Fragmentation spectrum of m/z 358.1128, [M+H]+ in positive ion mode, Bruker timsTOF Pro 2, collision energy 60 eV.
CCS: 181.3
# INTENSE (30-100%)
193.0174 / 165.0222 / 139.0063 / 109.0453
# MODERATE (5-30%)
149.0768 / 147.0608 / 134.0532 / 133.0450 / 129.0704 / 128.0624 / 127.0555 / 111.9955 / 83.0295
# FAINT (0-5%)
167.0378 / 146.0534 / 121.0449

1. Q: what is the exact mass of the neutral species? 357.1044
2. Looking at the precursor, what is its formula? C19H18ClFN3O+
3. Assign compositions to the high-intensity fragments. 193.0174 C9H6ClN2O+, 149.0768 C10H10F+, 147.0608 C10H8F+, 134.0532 C9H7F+, 109.0453 C7H6F+
4. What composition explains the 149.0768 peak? C10H10F+
5. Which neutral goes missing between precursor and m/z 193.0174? C10H12FN
6. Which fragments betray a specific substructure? 109.0453 = fluorobenzyl
7. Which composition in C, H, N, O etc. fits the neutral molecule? C19H17ClFN3O
8. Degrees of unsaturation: 12
9. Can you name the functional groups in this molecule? tertiary amine, benzene ring, pyridine, pyrrolidine, pyrimidine, aryl fluoride, aryl chloride
10. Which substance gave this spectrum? 7-chloro-2-{[2-(4-fluorophenyl)pyrrolidin-1-yl]methyl}-4H-pyrido[1,2-a]pyrimidin-4-one
11. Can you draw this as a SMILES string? O=c1cc(CN2CCCC2c2ccc(F)cc2)nc2ccc(Cl)cn12
